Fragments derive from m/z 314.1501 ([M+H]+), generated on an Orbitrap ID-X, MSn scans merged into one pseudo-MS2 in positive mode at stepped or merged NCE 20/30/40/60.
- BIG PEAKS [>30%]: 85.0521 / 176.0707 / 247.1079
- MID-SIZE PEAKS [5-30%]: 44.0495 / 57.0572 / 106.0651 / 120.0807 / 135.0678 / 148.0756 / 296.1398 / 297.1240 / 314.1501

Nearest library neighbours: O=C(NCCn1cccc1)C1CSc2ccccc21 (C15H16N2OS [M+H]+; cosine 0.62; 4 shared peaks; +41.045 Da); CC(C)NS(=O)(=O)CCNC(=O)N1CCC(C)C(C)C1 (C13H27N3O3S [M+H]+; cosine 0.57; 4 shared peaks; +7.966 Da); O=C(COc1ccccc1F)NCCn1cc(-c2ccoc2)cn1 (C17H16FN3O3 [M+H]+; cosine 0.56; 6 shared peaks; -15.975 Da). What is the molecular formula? C17H19N3O3. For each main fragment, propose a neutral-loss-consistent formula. 247.1079 C13H15N2O3+, 176.0707 C10H10NO2+, 85.0521 C4H7NO+. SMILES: O=C(COc1ccc2c(c1)NC(=O)CC2)NCCn1cccc1.
